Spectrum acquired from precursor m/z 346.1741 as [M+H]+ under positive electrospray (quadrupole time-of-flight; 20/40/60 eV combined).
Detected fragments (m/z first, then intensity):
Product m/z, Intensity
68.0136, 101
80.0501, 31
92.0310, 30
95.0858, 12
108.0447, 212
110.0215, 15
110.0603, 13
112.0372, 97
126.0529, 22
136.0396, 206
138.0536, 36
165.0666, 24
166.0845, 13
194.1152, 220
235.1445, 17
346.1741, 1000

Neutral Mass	345.1664
Precursor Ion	C16H23F3N3O2+
Fragments	194.1152 C9H15F3N+; 138.0536 C5H7F3N+; 136.0396 C7H6NO2+; 112.0372 C3H5F3N+; 108.0447 C6H6NO+; 68.0136 C3H2NO+
Formula	C16H22F3N3O2
Rdbe	6
Groups	amide; tertiary amine; piperidine; trifluoromethyl
Smiles	O=C(NCCC1CCN(CC(F)(F)F)CC1)c1conc1C1CC1
